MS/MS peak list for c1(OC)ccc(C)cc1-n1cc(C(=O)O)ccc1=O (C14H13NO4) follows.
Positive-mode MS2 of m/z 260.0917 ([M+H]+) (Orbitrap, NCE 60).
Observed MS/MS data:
dominant: 228.066 [C13H10NO3+], 200.071 [C12H10NO2+], 199.063 [C12H9NO2+], 198.055 [C12H8NO2+], 171.068 [C11H9NO+], 91.054 [C7H7+]. intermediate: 184.076 [C12H10NO+], 170.060 [C11H8NO+], 148.076, 121.065 [C8H9O+], 95.049, 95.013.
